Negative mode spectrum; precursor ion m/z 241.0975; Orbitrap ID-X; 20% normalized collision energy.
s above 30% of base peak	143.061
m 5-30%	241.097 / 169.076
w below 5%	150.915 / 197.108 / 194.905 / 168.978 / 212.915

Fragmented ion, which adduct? [M-H]-. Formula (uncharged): C14H14N2O2. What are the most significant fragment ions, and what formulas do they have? 169.076 C11H9N2-, 143.061 C9H7N2-. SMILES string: O=C(O)C1CCC1n1cc(-c2ccccc2)cn1. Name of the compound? 2-(4-phenyl-1H-pyrazol-1-yl)cyclobutane-1-carboxylic acid.
